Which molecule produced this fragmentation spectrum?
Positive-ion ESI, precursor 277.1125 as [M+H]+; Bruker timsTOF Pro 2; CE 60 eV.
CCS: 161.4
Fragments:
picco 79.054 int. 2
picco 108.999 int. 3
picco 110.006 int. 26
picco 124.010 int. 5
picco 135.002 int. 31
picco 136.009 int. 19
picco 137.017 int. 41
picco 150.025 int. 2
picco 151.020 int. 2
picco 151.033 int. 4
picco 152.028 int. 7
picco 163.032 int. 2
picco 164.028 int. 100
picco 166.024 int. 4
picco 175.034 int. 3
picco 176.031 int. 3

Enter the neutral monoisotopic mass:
276.1045
Give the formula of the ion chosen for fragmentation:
C13H17N4OS+
MS2 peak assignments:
164.028 C7H6N3S+, 152.028 C6H6N3S+, 137.017 C6H5N2S+, 136.009 C6H4N2S+, 135.002 C6H3N2S+
Determine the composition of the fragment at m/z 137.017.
C6H5N2S+
Fragment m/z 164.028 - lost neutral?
C6H11NO
Neutral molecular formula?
C13H16N4OS
Ring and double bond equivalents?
8
Functional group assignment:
amide; aniline nitrogen; piperidine; thiophene; pyrimidine
Any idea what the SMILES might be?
CC1CCC(C(N)=O)CN1c1ncnc2ccsc12
